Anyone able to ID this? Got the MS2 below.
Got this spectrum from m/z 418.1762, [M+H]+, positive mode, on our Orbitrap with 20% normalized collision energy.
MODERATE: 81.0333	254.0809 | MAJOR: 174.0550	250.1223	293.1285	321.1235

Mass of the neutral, [M+H]+ basis: 418.1762 - 1.0073 = 417.1689 Da
Of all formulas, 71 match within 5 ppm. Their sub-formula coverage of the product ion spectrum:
C24H23N3O4 +0.2 ppm, 100%
C14H21F2N9O4 +1.1 ppm, 100%
C17H23N9O2S -1.5 ppm, 100%
C19H24ClN7O2 +2.2 ppm, 100%
C18H24N7O3P +2.6 ppm, 100%
Parsimony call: C24H23N3O4 (+0.2 ppm, RDBE 15) beats C14H21F2N9O4, which covers the fragments equally but needs more heteroatom kinds.
Peak-by-peak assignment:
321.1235 C19H17N2O3+, loss of C5H7NO
293.1285 C18H17N2O2+, loss of C6H7NO2
254.0809 C15H12NO3+, loss of C9H12N2O
174.0550 C10H8NO2+, loss of C14H16N2O2
81.0333 C5H5O+, loss of C19H19N3O3
Substructures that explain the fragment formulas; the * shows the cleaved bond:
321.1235 *C(=O)C(Cc1ccccc1)NC(=O)c1cc2ccc(OC)cc2[nH]1
293.1285 *C(Cc1ccccc1)NC(=O)c1cc2ccc(OC)cc2[nH]1
174.0550 *C(=O)c1cc2ccc(OC)cc2[nH]1
81.0333 *Cc1ccco1
All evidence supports C24H23N3O4 with the connectivity COc1ccc2cc(C(=O)NC(Cc3ccccc3)C(=O)NCc3ccco3)[nH]c2c1.
